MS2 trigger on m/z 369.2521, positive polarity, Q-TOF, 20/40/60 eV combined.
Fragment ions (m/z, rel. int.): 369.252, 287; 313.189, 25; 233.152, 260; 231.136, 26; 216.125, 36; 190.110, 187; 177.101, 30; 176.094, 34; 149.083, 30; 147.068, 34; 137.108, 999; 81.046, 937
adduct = [M+H]+
precursor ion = C19H29N8+
formula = C19H28N8
smiles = c1nn(C)c2nc(C)nc(N3CCN(Cc4cnn(C(C)(C)C)c4)CC3)c12
